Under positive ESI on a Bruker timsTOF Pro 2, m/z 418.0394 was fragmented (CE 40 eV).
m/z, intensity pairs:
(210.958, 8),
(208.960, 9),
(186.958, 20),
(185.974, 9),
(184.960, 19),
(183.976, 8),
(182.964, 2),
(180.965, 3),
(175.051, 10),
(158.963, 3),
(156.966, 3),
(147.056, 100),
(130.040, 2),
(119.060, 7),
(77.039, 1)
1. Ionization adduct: [M+H]+
2. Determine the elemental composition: C18H16BrN3O4
3. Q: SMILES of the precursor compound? O=C(O)CC(NC(=O)Cn1c(=O)[nH]c2ccccc21)c1ccc(Br)cc1
4. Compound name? 3-(4-bromophenyl)-3-[2-(2-oxo-2,3-dihydro-1H-1,3-benzodiazol-1-yl)acetamido]propanoic acid
